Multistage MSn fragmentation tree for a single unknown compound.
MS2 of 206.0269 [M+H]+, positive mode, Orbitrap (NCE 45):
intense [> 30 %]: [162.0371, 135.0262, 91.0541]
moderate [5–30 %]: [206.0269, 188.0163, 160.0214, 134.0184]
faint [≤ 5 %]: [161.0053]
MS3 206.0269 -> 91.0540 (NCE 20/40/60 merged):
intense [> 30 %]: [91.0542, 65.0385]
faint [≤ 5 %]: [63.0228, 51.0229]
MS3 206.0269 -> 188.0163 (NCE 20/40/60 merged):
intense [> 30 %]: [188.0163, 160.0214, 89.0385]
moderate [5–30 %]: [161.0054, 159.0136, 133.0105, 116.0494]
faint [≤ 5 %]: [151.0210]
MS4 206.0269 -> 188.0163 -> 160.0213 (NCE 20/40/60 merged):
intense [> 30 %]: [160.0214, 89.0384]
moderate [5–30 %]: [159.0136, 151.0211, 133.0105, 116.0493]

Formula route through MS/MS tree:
C10H8NO2S+ -(H2O)-> C10H6NOS+ -(CO)-> C9H6NS+
FORMULA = C10H7NO2S
NAME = 3-(1,3-thiazol-4-yl)benzoic acid
SMILES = O=C(O)c1cccc(-c2cscn2)c1
